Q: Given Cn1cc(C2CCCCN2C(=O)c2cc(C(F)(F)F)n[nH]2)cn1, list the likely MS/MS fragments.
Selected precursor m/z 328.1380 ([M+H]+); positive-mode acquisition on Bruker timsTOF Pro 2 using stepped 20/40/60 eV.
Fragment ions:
TALL: 95.0605 / 149.1079 / 163.0120 / 246.0853 / 328.1385. MEDIUM: 83.0603 / 84.0807 / 87.0042 / 114.9994 / 121.0765 / 143.0058 / 166.1343. SHORT: 80.0497 / 93.0570 / 94.0652 / 108.0812 / 133.0759 / 134.0841 / 137.1080 / 192.0385.
Collision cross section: 178.6
